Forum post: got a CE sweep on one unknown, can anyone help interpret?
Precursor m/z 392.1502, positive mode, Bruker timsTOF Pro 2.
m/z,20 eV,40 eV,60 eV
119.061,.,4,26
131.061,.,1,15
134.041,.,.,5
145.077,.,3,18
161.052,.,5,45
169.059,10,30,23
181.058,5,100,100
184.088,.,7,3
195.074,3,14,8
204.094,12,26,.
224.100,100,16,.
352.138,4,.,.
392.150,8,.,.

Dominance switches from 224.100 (C11H12F2N3+) to 181.058 (C9H7F2N2+) across the collision energy range.
adduct	[M+H]+
fragments	224.100 C11H12F2N3+, 204.094 C11H11FN3+, 195.074 C10H9F2N2+, 181.058 C9H7F2N2+, 169.059 C8H7F2N2+, 161.052 C9H6FN2+, 145.077 C9H9N2+, 131.061 C8H7N2+
formula	C19H17F4N5
smiles	CC(NCc1nc2ccccc2n1C(F)F)c1nc2ccccc2n1C(F)F
